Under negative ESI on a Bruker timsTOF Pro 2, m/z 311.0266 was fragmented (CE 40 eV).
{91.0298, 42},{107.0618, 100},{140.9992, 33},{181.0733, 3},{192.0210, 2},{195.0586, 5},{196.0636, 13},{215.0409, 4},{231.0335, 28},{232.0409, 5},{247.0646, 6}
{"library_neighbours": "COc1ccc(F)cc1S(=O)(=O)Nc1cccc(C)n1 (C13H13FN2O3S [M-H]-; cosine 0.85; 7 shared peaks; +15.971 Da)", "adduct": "[M-H]-", "neutral_mass": "312.0335", "formula": "C13H13ClN2O3S", "fragments": "107.0618 C6H7N2-, 91.0298 C5H3N2-", "rdbe": "8", "groups": "methoxy, sulfonamide, benzene ring, pyridine, aryl chloride", "smiles": "COc1ccc(Cl)cc1S(=O)(=O)Nc1cccc(C)n1"}
